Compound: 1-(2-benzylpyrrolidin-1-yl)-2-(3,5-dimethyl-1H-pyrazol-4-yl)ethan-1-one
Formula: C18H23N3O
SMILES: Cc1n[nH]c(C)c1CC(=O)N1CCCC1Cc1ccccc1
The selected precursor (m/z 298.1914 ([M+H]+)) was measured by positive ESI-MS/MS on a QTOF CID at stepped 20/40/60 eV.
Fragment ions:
m=298.192 h=100 = C18H24N3O+; m=162.129 h=17 = C11H16N+; m=145.101 h=3 = C11H13+; m=137.072 h=9 = C7H9N2O+; m=117.071 h=4 = C9H9+; m=109.077 h=70 = C6H9N2+; m=91.055 h=17 = C7H7+; m=70.065 h=4 = C4H8N+; m=69.057 h=4 = C4H7N+; m=68.050 h=5 = C4H6N+
